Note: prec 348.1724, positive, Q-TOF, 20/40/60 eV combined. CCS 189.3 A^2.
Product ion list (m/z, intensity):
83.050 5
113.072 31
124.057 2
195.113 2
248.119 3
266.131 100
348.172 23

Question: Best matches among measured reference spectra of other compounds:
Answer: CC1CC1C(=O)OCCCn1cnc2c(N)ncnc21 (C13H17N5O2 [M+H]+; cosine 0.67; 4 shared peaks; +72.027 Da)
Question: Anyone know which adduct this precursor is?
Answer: [M+H]+
Question: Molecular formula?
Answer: C18H22FN3O3
Question: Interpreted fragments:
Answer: 266.131 C13H17FN3O2+, 113.072 C5H9N2O+, 83.050 C5H7O+
Question: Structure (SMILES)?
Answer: Cc1ccc(F)c(NC(=O)C(=O)N2CCN(C(=O)C3CCC3)CC2)c1
